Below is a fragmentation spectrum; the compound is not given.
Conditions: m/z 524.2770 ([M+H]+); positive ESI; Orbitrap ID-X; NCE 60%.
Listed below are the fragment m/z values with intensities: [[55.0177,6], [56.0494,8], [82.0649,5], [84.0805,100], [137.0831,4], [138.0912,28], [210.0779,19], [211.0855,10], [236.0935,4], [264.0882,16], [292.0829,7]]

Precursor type [M+H]+; M(neutral) = 524.2770 - 1.0073 = 523.2697 Da.
Filtering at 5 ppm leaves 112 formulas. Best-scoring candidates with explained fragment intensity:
C30H33N7O2 +0.3 ppm, 100%
C26H38FN3O7 +0.7 ppm, 100%
C30H41N3OS2 +1.2 ppm, 100%
Coverage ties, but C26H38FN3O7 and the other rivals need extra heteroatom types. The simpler C30H33N7O2 is right (+0.3 ppm; RDBE 18).
Product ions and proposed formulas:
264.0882 C14H10N5O+, loss of C16H24N2O
210.0779 C11H8N5+, loss of C19H26N2O2
138.0912 C8H12NO+, loss of C22H22N6O
84.0805 C5H10N+, loss of C25H24N6O2; tetrahydropyridinium (piperidine type)
56.0494 C3H6N+, loss of C27H28N6O2
For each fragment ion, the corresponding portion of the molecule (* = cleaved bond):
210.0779 *c1cccc(-c2nn(*)c3ncnc(N)c23)c1
138.0912 *C1CCCN(C(=O)C=C)C1
84.0805 *C1CCCN(*)C1
Identified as C=CC(=O)N1CCCC(n2nc(-c3cccc(C(=O)Nc4ccc(C(C)C)c(C)c4)c3)c3c(N)ncnc32)C1 (molecular formula C30H33N7O2).
